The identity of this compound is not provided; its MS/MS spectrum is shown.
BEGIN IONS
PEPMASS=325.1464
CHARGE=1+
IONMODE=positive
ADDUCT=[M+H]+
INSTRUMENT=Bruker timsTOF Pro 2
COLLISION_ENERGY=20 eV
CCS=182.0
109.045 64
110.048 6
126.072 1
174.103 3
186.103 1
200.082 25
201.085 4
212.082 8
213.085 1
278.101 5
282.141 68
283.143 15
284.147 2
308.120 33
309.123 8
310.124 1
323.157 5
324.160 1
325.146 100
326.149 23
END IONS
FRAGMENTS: 308.120 C18H15FN3O+; 212.082 C12H10N3O+; 200.082 C11H10N3O+; 109.045 C7H6F+
FORMULA: C18H17FN4O
SMILES: Cc1cc(NC(=O)NCc2ccc(F)cc2)nn1-c1ccccc1
NAME: 1-[(4-fluorophenyl)methyl]-3-(5-methyl-1-phenyl-1H-pyrazol-3-yl)urea
